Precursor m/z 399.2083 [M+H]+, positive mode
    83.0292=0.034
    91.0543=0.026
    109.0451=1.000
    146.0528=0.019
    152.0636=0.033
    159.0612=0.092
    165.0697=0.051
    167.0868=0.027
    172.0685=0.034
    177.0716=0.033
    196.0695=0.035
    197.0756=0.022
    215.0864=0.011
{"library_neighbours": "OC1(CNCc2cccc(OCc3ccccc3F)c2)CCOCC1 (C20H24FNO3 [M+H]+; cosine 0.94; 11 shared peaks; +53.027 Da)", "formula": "C23H27FN2O3", "fragments": "196.0695 C14H9F+; 172.0685 C12H9F+; 165.0697 C13H9+; 109.0451 C7H6F+", "diagnostic_ions": "109.0451 = fluorobenzyl, 91.0543 = benzyl/tropylium", "groups": "lactam, secondary amine, benzene ring, aryl fluoride", "smiles": "O=C1CCC(NCc2cccc(OCc3ccccc3F)c2)C(C2CCCO2)N1", "instrument": "Bruker timsTOF Pro 2", "collision_energy": "60 eV", "ccs": "194.8"}
